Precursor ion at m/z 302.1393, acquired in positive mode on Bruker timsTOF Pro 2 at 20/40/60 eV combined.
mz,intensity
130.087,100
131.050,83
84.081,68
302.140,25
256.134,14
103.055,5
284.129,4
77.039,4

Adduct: [M+H]+
Neutral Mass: 301.1314
Precursor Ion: C17H20NO4+
Diagnostic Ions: 84.081 = tetrahydropyridinium (piperidine type); 77.039 = phenyl
Formula: C17H19NO4
Groups: carboxylic acid; amide; benzene ring; piperidine; furan
Smiles: O=C(O)C1CCCCN1C(=O)CCc1cc2ccccc2o1
